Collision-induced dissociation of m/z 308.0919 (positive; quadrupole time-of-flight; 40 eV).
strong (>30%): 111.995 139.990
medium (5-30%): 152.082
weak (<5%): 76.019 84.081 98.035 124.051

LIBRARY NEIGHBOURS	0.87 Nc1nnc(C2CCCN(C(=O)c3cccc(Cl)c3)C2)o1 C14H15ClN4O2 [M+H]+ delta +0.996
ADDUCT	[M+H]+
NEUTRAL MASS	307.0836
FORMULA	C13H14ClN5O2
PRECURSOR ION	C13H15ClN5O2+
FRAGMENTS	152.082 C7H10N3O+, 139.990 C6H3ClNO+, 124.051 C5H6N3O+, 111.995 C5H3ClN+, 98.035 C3H4N3O+, 84.081 C5H10N+, 76.019 C5H2N+
DIAGNOSTIC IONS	84.081 = tetrahydropyridinium (piperidine type)
RDBE	9
SMILES	O=C(c1cncc(Cl)c1)N1CCCCC1c1nc(=O)[nH][nH]1
